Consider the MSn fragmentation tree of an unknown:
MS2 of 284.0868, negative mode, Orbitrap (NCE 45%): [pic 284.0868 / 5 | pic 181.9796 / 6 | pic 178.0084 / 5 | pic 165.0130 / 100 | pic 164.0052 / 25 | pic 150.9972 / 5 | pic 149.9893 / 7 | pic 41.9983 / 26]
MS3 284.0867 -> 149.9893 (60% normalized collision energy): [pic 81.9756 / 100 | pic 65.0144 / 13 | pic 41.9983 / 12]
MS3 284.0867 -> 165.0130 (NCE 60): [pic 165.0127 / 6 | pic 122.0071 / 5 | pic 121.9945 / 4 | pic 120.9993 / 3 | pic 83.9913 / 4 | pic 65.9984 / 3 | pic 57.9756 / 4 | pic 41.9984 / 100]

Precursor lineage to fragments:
C15H14N3OS- -(C9H12N)-> C6H2N2OS-
C15H14N3OS- -(C8H9N)-> C7H5N2OS-
1. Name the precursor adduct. [M-H]-
2. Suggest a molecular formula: C15H15N3OS
3. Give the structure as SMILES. c1cc2[nH]c(CNC(C)c3ccccc3)nc(=O)c2s1
